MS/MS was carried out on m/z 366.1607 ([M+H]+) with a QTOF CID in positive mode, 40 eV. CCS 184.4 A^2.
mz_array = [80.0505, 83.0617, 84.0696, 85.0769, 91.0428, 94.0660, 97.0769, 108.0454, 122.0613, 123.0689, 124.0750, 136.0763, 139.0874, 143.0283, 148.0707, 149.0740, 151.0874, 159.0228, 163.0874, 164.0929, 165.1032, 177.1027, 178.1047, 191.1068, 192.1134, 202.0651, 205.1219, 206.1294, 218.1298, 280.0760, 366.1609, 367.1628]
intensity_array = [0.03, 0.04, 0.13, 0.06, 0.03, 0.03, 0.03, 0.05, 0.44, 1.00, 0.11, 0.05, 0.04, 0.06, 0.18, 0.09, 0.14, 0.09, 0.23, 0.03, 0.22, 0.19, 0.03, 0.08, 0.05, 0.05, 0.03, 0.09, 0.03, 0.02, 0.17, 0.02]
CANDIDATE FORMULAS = C16H20F5N3O (+2.1 ppm), C16H23N5O3S (+3.5 ppm), C13H21F2N5O5 (+6.4 ppm), C20H25ClFNO2 (-6.5 ppm); 67 CHNOPSFCl formulas within 10 ppm
FORMULA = C16H23N5O3S
NAME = 1-[(1,2-dimethyl-1H-imidazol-4-yl)sulfonyl]-4-[(6-methoxypyridin-2-yl)methyl]piperazine
SMILES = COc1cccc(CN2CCN(S(=O)(=O)c3cn(C)c(C)n3)CC2)n1
